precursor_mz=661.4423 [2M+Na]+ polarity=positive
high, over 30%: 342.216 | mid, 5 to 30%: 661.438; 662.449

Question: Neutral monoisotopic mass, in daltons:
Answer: 319.2260
Question: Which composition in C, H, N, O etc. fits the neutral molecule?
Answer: C18H29N3O2
Question: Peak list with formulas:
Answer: 342.216 C18H29N3NaO2+
Question: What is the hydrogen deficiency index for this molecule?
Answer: 6
Question: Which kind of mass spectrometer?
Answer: Bruker timsTOF Pro 2
Question: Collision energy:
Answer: 20 eV
Question: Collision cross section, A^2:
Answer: 258.5
